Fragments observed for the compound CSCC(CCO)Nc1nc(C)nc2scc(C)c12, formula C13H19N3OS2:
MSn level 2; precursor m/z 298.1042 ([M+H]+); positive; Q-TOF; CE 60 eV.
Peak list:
Tall (>30%):
163.0331 [C8H7N2S+]
Medium (5-30%):
85.0109 [C4H5S+]	86.0185 [C4H6S+]	101.0429 [C5H9S+]	105.0451	106.0526	112.0217	136.0223	137.0188	138.0251	139.0331	148.0096 [C7H4N2S+]	180.0600 [C8H10N3S+]
Short (<5%):
122.0064	206.0756 [C10H12N3S+]
Collision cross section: 167.1
